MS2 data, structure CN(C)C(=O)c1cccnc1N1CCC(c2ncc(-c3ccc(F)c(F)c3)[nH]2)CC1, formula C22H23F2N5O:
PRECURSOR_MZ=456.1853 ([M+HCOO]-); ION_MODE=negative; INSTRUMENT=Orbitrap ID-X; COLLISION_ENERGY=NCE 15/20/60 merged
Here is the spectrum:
93.045 <6> 121.040 <3>
145.040 <4> 147.056 <2>
149.059 <9> 162.067 <7>
164.082 <13> 179.042 <2>
205.058 <3> 218.066 <11>
219.073 <7> 233.089 <70>
245.089 <9> 365.122 <4>
410.180 <100>
